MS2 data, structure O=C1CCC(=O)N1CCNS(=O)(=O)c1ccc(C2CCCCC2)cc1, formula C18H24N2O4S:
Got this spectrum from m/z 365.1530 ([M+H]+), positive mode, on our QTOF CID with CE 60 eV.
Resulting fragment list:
Peak mass/charge Height assignment
1 91.055 100 C7H7+
2 105.070 32 C8H9+
3 107.088 10
4 117.072 13
5 125.005 14 C6H5OS+
6 125.070 35 C6H9N2O+
7 131.085 14 C10H11+
8 159.118 10 C12H15+
Collision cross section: 201.5
